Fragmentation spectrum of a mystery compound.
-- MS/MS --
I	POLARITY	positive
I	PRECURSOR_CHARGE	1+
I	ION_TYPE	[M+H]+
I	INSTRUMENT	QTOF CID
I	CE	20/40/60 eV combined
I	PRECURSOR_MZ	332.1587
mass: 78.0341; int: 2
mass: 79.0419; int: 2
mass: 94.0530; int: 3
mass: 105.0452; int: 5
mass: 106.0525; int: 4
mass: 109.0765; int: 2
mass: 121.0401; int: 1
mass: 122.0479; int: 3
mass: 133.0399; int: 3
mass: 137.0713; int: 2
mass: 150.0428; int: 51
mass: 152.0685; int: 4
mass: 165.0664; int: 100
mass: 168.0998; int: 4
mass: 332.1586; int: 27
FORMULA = C15H20F3N3O2
SMILES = COc1ncc(C)cc1NC(=O)N1CCC(C(F)(F)F)C1(C)C
NAME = N-(2-methoxy-5-methylpyridin-3-yl)-2,2-dimethyl-3-(trifluoromethyl)pyrrolidine-1-carboxamide
